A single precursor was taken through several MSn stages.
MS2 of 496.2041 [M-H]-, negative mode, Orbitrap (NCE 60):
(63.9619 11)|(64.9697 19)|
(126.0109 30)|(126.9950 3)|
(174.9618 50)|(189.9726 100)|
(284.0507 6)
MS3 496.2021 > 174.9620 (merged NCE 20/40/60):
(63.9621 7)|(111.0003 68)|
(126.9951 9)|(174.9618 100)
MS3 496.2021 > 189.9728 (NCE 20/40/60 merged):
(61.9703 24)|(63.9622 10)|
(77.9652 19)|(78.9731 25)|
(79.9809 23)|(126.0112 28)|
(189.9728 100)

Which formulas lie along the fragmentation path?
C24H35ClN3O4S- -(C18H31N3O2)-> C6H4ClO2S-
C24H35ClN3O4S- -(C18H30N2O2)-> C6H5ClNO2S-
1. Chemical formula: C24H36ClN3O4S
2. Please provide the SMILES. CC(C)C(NC(=O)C1CCC(CNS(=O)(=O)c2ccc(Cl)cc2)CC1)C(=O)N1CCCCC1
